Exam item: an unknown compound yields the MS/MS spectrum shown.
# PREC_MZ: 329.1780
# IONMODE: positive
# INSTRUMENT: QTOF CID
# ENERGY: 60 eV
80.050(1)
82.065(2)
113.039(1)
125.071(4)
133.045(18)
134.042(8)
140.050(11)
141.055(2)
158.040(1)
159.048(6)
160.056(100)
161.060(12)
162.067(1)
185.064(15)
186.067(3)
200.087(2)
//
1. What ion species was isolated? [M+H]+
2. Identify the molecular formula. C18H21FN4O
3. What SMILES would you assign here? O=C1NCCN1C1CCN(Cc2cc(F)cc3cccnc23)CC1
